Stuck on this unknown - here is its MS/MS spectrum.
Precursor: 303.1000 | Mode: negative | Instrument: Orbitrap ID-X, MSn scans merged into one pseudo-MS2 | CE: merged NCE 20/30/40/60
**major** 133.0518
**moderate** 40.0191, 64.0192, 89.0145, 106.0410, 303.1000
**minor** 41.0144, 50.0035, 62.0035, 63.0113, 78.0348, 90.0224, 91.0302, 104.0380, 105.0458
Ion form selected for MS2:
[M-H]-
Product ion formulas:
133.0518 C6H5N4-
Candidate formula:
C16H12N6O
What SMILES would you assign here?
Cc1nnc2ccc(C(=O)Nc3cccc4ncccc34)nn12
